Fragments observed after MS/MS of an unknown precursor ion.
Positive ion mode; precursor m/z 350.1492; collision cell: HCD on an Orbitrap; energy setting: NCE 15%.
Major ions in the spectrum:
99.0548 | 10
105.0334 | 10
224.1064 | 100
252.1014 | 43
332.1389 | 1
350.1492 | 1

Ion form [M+H]+; neutral M computed as 350.1492 - 1.0073 = 349.1419.
Formula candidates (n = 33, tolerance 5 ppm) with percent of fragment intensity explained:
C12H23N5O5S -0.2 ppm, 100%
C15H20ClN7O +0.4 ppm, 100%
C20H19N3O3 -2.1 ppm, 100%
Tied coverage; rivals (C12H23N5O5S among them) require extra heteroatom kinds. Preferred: C20H19N3O3, -2.1 ppm, RDBE 13.
Formulas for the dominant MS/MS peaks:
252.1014 C16H14NO2+, loss of C4H6N2O
224.1064 C15H14NO+, loss of C5H6N2O2
105.0334 C7H5O+, loss of C13H15N3O2; benzoyl
99.0548 C4H7N2O+, loss of C16H13NO2
Structure: Cc1cc(NC(=O)C(Cc2ccccc2)NC(=O)c2ccccc2)no1 (C20H19N3O3).
Positional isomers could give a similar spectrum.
